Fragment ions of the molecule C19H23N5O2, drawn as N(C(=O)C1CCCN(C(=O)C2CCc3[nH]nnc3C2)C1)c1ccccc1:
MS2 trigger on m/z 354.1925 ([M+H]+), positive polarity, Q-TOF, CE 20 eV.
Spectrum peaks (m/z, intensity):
94.065 4 C6H8N+
112.076 10 C6H10NO+
122.060 8 C7H8NO+
205.134 13 C12H17N2O+
233.133 6
261.135 22 C13H17N4O2+
326.186 100
354.193 53 C19H24N5O2+
